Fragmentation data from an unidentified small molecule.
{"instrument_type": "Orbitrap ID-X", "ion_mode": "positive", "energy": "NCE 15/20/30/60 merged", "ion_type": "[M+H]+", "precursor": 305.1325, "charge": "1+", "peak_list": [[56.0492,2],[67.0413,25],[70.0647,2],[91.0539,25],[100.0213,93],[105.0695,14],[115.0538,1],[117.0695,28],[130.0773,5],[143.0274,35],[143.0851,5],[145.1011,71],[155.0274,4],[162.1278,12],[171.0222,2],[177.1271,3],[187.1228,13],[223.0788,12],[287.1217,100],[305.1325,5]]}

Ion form [M+H]+; neutral M computed as 305.1325 - 1.0073 = 304.1252.
My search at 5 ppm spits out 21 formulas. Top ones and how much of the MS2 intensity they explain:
C13H21FN2O3S -1.5 ppm, 96%
C7H22FN6O2PS +1.9 ppm, 85%
C16H20N2O2S +2.2 ppm, 100%
C16H20N2O2S was retained as the molecular formula: +2.2 ppm, RDBE 8, best fragment agreement.
Formulas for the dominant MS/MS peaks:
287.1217 C16H19N2OS+, loss of water (H2O)
187.1228 C12H15N2+, loss of C4H6O2S
145.1011 C11H13+, loss of C5H8N2O2S
143.0274 C5H7N2OS+, loss of C11H14O
117.0695 C9H9+, loss of C7H12N2O2S
105.0695 C8H9+, loss of C8H12N2O2S
100.0213 C4H6NS+, loss of C12H15NO2
91.0539 C7H7+, loss of C9H14N2O2S; benzyl/tropylium
67.0413 C4H5N+, loss of C12H16NO2S
Rough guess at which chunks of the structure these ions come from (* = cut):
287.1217 *C(C)(CCc1ccccc1)CNC(=O)Nc1cccs1
145.1011 *CC(*)(C)CCc1ccccc1
143.0274 *NC(=O)Nc1cccs1
105.0695 *CCc1ccccc1
Structure: CC(O)(CCc1ccccc1)CNC(=O)Nc1cccs1 (C16H20N2O2S).
